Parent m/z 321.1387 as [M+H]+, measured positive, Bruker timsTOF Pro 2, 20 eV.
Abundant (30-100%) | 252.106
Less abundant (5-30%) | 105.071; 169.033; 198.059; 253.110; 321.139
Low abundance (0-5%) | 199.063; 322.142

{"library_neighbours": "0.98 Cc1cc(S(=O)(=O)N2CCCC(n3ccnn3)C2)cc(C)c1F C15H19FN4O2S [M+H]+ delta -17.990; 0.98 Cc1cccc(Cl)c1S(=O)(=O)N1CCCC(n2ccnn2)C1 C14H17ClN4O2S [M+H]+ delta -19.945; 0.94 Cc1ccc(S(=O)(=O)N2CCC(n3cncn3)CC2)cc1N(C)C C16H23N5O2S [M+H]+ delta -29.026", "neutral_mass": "320.1307", "formula": "C15H20N4O2S", "smiles": "Cc1ccc(C)c(S(=O)(=O)N2CCCC(n3ccnn3)C2)c1"}
